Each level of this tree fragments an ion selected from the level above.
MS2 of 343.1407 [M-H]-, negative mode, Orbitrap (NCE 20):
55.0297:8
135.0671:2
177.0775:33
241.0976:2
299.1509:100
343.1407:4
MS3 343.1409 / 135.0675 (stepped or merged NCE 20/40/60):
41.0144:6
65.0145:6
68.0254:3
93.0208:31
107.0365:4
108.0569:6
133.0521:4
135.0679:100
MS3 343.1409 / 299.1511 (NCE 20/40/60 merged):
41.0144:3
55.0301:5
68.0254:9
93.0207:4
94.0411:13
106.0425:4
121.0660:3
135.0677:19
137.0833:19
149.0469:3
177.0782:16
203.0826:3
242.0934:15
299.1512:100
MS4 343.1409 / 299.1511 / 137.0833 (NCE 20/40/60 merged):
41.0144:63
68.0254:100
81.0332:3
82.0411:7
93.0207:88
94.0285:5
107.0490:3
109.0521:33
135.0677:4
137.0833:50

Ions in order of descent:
C17H19N4O4-, minus C11H12O4 gives C6H7N4-
C17H19N4O4-, minus CO2 gives C16H19N4O2-, minus C10H10O2 gives C6H9N4-
{"formula": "C17H20N4O4", "smiles": "COc1cc(C)c(C(=O)N2CCCC2c2nncn2C)cc1C(=O)O"}
